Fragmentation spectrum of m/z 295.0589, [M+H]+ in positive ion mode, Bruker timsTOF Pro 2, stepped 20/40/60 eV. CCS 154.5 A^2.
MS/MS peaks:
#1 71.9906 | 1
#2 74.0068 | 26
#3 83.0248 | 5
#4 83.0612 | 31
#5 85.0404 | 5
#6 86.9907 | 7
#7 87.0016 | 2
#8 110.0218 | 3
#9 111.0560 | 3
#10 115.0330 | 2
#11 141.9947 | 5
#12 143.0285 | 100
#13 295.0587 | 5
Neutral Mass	294.0511
Precursor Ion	C8H10F3N6OS+
Fragments	85.0404 C3H5N2O+, 83.0612 C4H7N2+, 83.0248 C3H3N2O+
Formula	C8H9F3N6OS
Rdbe	6
Groups	thioether, trifluoromethyl
Smiles	Cc1noc(C(C)Sc2nnnn2CC(F)(F)F)n1
